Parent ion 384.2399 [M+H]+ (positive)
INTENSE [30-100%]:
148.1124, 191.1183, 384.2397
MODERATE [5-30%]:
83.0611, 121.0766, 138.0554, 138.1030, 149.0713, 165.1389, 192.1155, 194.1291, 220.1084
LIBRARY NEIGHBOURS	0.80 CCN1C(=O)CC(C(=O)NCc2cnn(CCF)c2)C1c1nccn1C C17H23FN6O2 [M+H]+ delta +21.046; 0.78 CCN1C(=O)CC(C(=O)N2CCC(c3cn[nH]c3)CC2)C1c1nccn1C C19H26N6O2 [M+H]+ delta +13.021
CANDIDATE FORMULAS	C21H29N5O2 (+1.3 ppm), C16H30ClN9 (+3.5 ppm), C17H35ClFN3O3 (-6.5 ppm), C13H30FN7O5 (+8.8 ppm); 34 CHNOPSFCl formulas within 10 ppm
FORMULA	C21H29N5O2
SMILES	CCN1C(=O)CC(C(=O)NCC(C)(C)c2ccc(C)cn2)C1c1nccn1C
INSTRUMENT	Bruker timsTOF Pro 2
COLLISION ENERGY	20/40/60 eV combined
CCS	188.7
